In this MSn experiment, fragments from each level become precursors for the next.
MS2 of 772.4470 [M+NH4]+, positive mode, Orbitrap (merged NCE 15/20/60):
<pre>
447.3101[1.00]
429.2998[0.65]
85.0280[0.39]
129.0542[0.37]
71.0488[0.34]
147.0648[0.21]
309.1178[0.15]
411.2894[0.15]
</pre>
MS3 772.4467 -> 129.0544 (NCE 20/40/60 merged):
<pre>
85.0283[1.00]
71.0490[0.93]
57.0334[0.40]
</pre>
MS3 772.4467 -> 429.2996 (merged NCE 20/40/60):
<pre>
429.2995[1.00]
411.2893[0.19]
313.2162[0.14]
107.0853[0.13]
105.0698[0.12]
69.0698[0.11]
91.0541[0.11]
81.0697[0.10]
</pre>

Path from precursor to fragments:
C39H66NO14+ -(C33H57NO11)-> C6H9O3+
C39H66NO14+ -(C12H25NO10)-> C27H41O4+
1. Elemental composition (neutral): C39H62O14
2. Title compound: 25(R)-3
3. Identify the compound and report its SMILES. CC1CCC2(OC1)OC1CC3C4CC(=O)C5CC(OC6OC(CO)C(O)C(O)C6OC6OC(C)C(O)C(O)C6O)CCC5(C)C4CCC3(C)C1(O)C2C
